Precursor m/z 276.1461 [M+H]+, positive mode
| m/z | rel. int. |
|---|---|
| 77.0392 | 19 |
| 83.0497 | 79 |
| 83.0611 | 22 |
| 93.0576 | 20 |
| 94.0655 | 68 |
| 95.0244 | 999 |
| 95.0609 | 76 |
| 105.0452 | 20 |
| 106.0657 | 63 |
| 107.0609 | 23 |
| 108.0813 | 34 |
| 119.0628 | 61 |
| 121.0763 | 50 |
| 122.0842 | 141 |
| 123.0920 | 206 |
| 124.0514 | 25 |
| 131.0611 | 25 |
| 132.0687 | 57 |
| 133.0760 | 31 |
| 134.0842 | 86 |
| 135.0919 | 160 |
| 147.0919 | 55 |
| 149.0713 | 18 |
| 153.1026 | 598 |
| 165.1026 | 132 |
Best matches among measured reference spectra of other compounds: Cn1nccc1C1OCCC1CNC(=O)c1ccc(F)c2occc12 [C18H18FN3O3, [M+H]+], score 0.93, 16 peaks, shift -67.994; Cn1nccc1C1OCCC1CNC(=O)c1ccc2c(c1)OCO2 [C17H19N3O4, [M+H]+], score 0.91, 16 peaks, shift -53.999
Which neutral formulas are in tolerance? C13H17N5O2 (+2.2 ppm), C11H22N3O3P (-3.8 ppm), C12H22ClN3O2 (-4.5 ppm), C8H18ClN9 (+5.3 ppm), C12H21NO6 (+7.0 ppm); 11 CHNOPSFCl formulas within 10 ppm
Empirical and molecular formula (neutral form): C13H17N5O2
Fragment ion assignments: 165.1026 C9H13N2O+, 153.1026 C8H13N2O+, 135.0919 C8H11N2+, 134.0842 C8H10N2+, 123.0920 C7H11N2+, 122.0842 C7H10N2+, 95.0244 C4H3N2O+, 83.0497 C5H7O+
How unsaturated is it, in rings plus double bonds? 8
Elucidated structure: Cn1nccc1C1OCCC1CNC(=O)c1cc[nH]n1
Instrument: Bruker timsTOF Pro 2
Energy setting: 40 eV
Collision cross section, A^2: 161.8
